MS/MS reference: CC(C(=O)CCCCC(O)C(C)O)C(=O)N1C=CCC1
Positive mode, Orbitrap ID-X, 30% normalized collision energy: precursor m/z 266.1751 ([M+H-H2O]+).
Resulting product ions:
Large [30-100%] | 70.0651 [C4H8N+] 96.0444 [C5H6NO+] 95.0856 [C7H11+]
Medium [5-30%] | 123.0806 [C8H11O+] 180.1023 [C10H14NO2+] 248.1647 [C15H22NO2+] 141.0913 [C8H13O2+] 152.0708 [C8H10NO2+] 266.1752 [C15H24NO3+] 81.0699 [C6H9+]
Small [0-5%] | 197.1176 [C11H17O3+] 179.1069 [C11H15O2+] 222.1493 [C13H20NO2+] 151.1119 [C10H15O+]
